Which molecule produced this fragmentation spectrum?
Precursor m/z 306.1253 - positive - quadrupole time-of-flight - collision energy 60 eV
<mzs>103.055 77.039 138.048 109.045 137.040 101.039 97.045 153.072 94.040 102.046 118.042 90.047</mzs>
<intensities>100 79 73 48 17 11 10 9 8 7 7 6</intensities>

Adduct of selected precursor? [M+H]+
Main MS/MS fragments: 137.040 C8H6FO+; 109.045 C7H6F+; 101.039 C8H5+; 97.045 C6H6F+; 77.039 C6H5+
List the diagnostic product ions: 109.045 = fluorobenzyl; 77.039 = phenyl
Deduce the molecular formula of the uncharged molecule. C15H16FN3O3
IHD? 9
Structure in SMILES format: COC(=O)c1ccc(NC(C)c2cc(F)ccc2OC)nn1
